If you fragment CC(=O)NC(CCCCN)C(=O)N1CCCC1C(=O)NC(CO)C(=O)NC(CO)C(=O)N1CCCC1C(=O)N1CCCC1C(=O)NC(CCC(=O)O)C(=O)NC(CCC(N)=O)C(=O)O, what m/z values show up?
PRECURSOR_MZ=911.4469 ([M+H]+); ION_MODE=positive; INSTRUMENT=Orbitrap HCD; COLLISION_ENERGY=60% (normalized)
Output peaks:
70.065 | 100 [C4H8N+]; 84.081 | 15; 199.108 | 10
